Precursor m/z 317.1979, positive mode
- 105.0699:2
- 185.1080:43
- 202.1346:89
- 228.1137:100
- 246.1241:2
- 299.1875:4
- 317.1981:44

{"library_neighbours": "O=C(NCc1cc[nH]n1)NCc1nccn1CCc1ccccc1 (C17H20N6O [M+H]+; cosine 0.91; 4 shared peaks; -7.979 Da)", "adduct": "[M+H]+", "neutral_mass": "316.1899", "formula": "C17H24N4O2", "precursor_ion": "C17H25N4O2+", "fragments": "299.1875 C17H23N4O+; 228.1137 C13H14N3O+; 202.1346 C12H16N3+; 185.1080 C12H13N2+", "neutral_losses": "H2O (water) to 299.1875", "smiles": "CC(C)(O)CNC(=O)NCc1nccn1CCc1ccccc1", "instrument": "Bruker timsTOF Pro 2", "collision_energy": "20 eV", "ccs": "175.3"}
